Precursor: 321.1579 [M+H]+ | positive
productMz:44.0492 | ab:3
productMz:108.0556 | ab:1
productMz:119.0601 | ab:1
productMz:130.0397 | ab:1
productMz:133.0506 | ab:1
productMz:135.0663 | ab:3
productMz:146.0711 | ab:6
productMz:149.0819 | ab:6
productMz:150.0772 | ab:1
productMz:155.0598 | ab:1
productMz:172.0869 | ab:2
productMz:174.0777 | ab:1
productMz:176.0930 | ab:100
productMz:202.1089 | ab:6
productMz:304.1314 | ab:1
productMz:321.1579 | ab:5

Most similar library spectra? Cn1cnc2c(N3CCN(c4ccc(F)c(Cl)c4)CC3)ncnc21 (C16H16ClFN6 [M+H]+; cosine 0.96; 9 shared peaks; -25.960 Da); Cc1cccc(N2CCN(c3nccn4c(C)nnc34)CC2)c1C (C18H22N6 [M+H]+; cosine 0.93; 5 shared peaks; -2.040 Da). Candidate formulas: C13H25N2O5P (+1.6 ppm), C16H16N8 (+2.6 ppm), C15H21ClN6 (-3.1 ppm); 15 CHNOPSFCl formulas within 5 ppm. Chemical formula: C16H16N8. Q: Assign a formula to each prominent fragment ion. 202.1089 C10H12N5+; 176.0930 C8H10N5+; 146.0711 C8H8N3+. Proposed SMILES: Cn1cnc2c(N3CCN(c4cnccc4C#N)CC3)ncnc21. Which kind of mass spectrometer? Orbitrap ID-X. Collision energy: NCE 45%.
